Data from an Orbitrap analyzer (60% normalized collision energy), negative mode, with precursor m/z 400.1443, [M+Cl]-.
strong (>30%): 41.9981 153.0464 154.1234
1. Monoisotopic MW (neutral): 365.1751
2. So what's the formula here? C18H24FN3O4
3. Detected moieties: amide, alcohol, urea, benzene ring, morpholine, aryl fluoride
4. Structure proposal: NC(=O)c1cc(NC(=O)N2CCOCC2C2CCCCC2O)ccc1F
